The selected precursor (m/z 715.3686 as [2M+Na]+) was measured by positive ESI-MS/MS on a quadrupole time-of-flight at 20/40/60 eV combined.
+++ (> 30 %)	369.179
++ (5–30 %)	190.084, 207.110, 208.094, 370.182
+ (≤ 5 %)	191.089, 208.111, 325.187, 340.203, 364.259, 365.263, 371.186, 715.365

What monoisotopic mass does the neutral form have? 346.1893
Formula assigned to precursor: C38H52N4NaO8+
Give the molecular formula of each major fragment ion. 369.179 C19H26N2NaO4+; 208.094 C9H15NNaO3+; 207.110 C9H16N2NaO2+; 190.084 C9H13NNaO2+
Which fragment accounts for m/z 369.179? C19H26N2NaO4+
Elemental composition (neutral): C19H26N2O4
RDBE: 8
Functional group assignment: carboxylic acid; amide; lactam; benzene ring
Proposed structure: Cc1ccc(C(NC(=O)CN2CCCCCCC2=O)C(=O)O)cc1C
Proper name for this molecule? 2-(3,4-dimethylphenyl)-2-[2-(2-oxoazocan-1-yl)acetamido]acetic acid
